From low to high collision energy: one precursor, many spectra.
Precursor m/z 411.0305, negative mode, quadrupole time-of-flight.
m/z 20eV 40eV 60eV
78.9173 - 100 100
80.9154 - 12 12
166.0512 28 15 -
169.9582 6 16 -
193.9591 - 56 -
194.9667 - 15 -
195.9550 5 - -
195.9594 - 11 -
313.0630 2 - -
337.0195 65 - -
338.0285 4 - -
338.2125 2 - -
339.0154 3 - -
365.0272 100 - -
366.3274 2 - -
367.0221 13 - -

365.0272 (C14H14BrN4O3-) is most intense at low collision energy but is overtaken by 78.9173 (Br-) at high collision energy.
Question: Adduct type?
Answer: [M+HCOO]-
Question: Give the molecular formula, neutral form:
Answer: C14H15BrN4O3
Question: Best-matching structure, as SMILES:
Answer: c1ccc(-n2cc(C(=O)NC3(CO)CCOC3)nn2)c(Br)c1
